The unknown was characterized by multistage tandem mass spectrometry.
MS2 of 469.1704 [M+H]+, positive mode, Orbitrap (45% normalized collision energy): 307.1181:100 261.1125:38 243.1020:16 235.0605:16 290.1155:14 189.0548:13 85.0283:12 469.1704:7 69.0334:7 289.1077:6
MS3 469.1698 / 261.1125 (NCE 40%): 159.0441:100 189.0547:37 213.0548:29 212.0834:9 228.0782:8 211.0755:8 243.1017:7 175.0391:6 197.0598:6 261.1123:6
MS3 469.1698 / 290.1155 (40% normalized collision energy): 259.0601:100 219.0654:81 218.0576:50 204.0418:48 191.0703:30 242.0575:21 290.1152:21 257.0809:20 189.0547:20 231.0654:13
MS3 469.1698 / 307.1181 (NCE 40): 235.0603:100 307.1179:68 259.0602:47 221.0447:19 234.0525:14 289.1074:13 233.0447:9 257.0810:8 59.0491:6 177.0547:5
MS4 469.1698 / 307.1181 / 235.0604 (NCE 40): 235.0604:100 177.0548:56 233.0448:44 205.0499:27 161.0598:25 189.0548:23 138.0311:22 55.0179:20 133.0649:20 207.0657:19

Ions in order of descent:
C22H29O11+, minus C7H12O7 gives C15H17O4+
C22H29O11+, minus C6H11O6 gives C16H18O5+
C22H29O11+, minus C6H10O5 gives C16H19O6+, minus C4H8O gives C12H11O5+
1. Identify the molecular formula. C22H28O11
2. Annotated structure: C1(OCc2cc(=O)c3c(OC)c4c(cc3o2)OC(C(C)(C)O)C4)OC(CO)C(O)C(O)C1O
3. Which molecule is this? Prim-O-glucosylcimifugin
